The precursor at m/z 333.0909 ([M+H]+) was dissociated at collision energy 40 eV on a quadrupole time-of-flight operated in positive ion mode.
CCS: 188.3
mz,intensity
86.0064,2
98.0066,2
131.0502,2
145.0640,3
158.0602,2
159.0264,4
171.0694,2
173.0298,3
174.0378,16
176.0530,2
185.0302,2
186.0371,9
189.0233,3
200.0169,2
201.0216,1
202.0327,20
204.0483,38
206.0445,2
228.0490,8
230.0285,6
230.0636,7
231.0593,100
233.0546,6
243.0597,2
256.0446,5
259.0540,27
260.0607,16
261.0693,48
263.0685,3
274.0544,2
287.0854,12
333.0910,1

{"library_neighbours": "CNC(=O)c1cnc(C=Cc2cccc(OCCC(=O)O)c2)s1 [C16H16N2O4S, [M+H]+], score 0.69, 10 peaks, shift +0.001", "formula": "C16H16N2O4S", "precursor_ion": "C16H17N2O4S+", "fragments": "287.0854 C15H15N2O2S+; 261.0693 C13H13N2O2S+; 260.0607 C13H12N2O2S+; 259.0540 C13H11N2O2S+; 231.0593 C12H11N2OS+; 204.0483 C11H10NOS+; 202.0327 C11H8NOS+; 174.0378 C10H8NS+", "smiles": "CNC(=O)c1cnc(C=Cc2cccc(OC(C)C(=O)O)c2)s1"}
